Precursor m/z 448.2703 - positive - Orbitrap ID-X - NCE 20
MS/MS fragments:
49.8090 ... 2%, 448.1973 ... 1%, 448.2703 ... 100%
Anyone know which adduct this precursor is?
[M+H]+
Formula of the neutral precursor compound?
C26H33N5O2
